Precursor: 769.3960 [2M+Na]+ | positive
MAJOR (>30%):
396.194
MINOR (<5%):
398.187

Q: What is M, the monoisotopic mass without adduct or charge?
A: 373.2035
Q: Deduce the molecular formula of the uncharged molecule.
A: C17H31N3O4S
Q: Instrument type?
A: Bruker timsTOF Pro 2
Q: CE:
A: 60 eV
Q: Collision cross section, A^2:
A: 270.8
